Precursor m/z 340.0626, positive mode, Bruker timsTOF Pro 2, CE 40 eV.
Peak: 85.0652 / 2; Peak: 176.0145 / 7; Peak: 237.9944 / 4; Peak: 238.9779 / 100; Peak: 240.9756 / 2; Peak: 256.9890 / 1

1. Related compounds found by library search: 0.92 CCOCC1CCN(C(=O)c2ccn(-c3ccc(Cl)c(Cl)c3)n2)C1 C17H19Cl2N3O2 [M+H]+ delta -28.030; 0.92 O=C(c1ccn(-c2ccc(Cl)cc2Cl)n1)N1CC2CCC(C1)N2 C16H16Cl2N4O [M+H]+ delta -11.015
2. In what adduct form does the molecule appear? [M+H]+
3. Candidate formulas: C15H15Cl2N3O2 (+3.5 ppm), C11H19ClN3O3PS (-5.9 ppm), C12H19FNO3PS2 (+7.4 ppm), C15H12ClF2N3O2 (-9.7 ppm); 98 CHNOPSFCl formulas within 10 ppm
4. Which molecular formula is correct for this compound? C15H15Cl2N3O2
5. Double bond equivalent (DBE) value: 9
6. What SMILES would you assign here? CC1(NC(=O)c2ccn(-c3ccc(Cl)c(Cl)c3)n2)CCOC1
7. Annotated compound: 1-(3,4-dichlorophenyl)-N-(3-methyloxolan-3-yl)-1H-pyrazole-3-carboxamide
